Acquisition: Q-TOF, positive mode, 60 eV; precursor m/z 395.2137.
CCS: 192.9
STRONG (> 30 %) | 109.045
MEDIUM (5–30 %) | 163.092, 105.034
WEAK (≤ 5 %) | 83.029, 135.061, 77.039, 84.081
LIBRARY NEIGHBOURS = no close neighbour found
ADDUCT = [M+H]+
FORMULA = C24H27FN2O2
FRAGMENTS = 163.092 C11H12F+, 109.045 C7H6F+, 105.034 C7H5O+
SMILES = O=C(NC1CCN(C(=O)C2(c3cccc(F)c3)CCCC2)CC1)c1ccccc1
